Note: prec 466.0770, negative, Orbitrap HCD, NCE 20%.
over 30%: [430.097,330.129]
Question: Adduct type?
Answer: [M+Cl]-
Question: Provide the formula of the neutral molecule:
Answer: C21H22ClN3O3S
Question: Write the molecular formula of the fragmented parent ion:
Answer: C21H22Cl2N3O3S-
Question: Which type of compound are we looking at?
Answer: Benzene and substituted derivatives / Sulfanilides
Question: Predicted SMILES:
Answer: O=C(NCCc1c[nH]c2ccccc12)c1ccc(Cl)c(N2CCCCS2(=O)=O)c1
